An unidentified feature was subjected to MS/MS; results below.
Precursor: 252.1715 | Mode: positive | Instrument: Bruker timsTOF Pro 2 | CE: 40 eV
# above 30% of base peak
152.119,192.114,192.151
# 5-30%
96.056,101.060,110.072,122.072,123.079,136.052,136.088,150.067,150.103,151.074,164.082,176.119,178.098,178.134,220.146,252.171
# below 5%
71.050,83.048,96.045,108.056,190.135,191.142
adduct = [M+H]+
formula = C13H21N3O2
smiles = COC1(c2nnc3n2CC(C)(C)CC3)CCOC1
